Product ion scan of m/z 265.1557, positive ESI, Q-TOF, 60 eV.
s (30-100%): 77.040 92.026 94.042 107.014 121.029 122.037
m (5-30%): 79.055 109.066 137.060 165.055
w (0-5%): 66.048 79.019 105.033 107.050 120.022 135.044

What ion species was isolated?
[M+H]+
Which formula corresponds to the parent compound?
C14H20N2O3
Groups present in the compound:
amide, methoxy, primary amine, benzene ring, pyrrolidine
Structure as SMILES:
COc1ccc(C(=O)N2CCC(CN)C2)cc1OC
